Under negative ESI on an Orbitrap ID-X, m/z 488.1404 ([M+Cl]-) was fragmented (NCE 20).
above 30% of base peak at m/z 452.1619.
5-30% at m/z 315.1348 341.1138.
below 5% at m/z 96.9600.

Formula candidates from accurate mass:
C25H20FN7O (-0.7 ppm), C19H28ClN7O2S (-0.8 ppm), C14H28ClF4N7OS (+2.0 ppm), C24H33ClFNS2 (-3.7 ppm), C18H33Cl2N5O2S (-4.9 ppm); 109 CHNOPSFCl formulas within 5 ppm
Predicted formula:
C25H20FN7O
Neutral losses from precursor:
ClH (hydrogen chloride) to 452.1619
What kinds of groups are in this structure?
aniline nitrogen; urea; benzene ring; pyrazole; pyrimidine; aryl fluoride
Name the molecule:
SP-96
Structure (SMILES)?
Fc1cccc(NC(=O)Nc2cccc(Nc3ncnc4cc(-c5cnn(C)c5)ccc34)c2)c1
